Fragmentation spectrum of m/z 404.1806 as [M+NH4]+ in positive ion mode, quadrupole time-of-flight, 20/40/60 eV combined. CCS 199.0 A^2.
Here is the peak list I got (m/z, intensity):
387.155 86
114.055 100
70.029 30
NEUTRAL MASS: 386.1478
FORMULA: C20H22N2O6
GROUPS: carbamate, benzene ring, morpholine
SMILES: O=C(Oc1cccc2c(OC(=O)N3CCOCC3)cccc12)N1CCOCC1
